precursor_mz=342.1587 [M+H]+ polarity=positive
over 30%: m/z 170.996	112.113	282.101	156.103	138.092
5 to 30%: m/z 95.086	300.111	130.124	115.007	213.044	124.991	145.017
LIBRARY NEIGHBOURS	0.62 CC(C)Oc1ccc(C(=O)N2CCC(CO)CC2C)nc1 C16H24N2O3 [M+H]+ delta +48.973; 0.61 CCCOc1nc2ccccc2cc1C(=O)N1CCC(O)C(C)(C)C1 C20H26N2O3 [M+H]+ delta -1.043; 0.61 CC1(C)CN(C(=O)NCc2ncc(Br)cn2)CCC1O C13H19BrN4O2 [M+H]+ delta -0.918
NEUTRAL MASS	341.1506
CANDIDATE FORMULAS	C16H24ClN3O3 (+2.4 ppm), C12H22F3N5OS (+5.0 ppm), C14H23ClF3N3O (+9.5 ppm); 44 CHNOPSFCl formulas within 10 ppm
FORMULA	C16H24ClN3O3
PRECURSOR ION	C16H25ClN3O3+
FRAGMENTS	282.101 C13H17ClN3O2+, 170.996 C6H4ClN2O2+, 112.113 C7H14N+
SMILES	CC(C)Oc1ncc(Cl)cc1NC(=O)N1CCCC(C)(O)CC1
INSTRUMENT	Bruker timsTOF Pro 2
COLLISION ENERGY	stepped 20/40/60 eV
CCS	182.0
